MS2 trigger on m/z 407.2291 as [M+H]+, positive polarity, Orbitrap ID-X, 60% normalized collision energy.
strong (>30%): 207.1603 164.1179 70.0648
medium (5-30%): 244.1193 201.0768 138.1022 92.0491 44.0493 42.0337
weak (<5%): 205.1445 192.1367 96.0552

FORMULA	C21H26N8O
SMILES	CC1c2nnc(C3CCCC3)n2CCN1C(=O)Nc1ccn(Cc2ccncc2)n1
